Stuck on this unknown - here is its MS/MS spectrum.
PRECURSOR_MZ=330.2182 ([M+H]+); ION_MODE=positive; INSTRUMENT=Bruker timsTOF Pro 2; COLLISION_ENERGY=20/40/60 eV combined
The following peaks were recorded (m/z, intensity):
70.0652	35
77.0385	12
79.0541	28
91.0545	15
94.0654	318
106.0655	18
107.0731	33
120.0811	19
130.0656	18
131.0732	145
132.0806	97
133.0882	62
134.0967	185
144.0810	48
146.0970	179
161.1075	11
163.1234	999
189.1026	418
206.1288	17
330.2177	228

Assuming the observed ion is [M+H]+, M is 330.2182 - 1.0073 = 329.2109 Da.
Candidates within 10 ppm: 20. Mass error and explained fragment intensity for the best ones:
C19H27N3O2 +1.8 ppm, 98%
C12H24FN9O +6.5 ppm, 82%
C14H25F2N7 -9.2 ppm, 81%
C15H23N9 +10.0 ppm, 81%
Given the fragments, C19H27N3O2 is the most plausible formula (+1.8 ppm; RDBE 8).
Consistent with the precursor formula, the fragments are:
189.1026 C11H13N2O+, loss of C8H15NO
163.1234 C10H15N2+, loss of C9H13NO2
146.0970 C10H12N+, loss of C9H16N2O2
134.0967 C9H12N+, loss of C10H16N2O2
94.0654 C6H8N+, loss of C13H20N2O2
Rough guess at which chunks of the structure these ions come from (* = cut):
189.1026 *C(=O)N1CCCC1c1cccc(C)n1
163.1234 *N1CCCC1c1cccc(C)n1
146.0970 *CCCC(*)c1cccc(C)n1
134.0967 *CCC(*)c1cccc(C)n1
All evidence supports C19H27N3O2 with the connectivity Cc1cccc(C2CCCN2C(=O)NC2CCOC(C3CC3)C2)n1.
